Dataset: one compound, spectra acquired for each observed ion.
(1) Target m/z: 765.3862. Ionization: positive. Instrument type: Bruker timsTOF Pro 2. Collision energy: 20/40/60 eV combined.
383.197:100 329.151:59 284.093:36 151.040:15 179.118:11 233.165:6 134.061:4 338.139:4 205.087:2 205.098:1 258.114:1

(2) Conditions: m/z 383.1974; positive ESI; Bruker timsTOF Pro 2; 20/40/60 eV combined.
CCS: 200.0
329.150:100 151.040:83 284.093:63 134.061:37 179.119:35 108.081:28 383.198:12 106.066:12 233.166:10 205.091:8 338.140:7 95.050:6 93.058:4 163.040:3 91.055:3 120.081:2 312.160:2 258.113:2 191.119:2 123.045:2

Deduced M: 382.1895 from 765.3862 as [2M+H]+; 382.1901 from 383.1974 as [M+H]+.
{"formula": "C22H26N2O4", "fragments": "from the [M+H]+ precursor, 329.150 C18H21N2O4+; 284.093 C16H14NO4+; 179.119 C10H15N2O+; 151.040 C8H7O3+; 134.061 C8H8NO+", "smiles": "CCNC(=O)c1ccc(C)c(NC(=O)c2ccc(OC)cc2OCC2CC2)c1"}
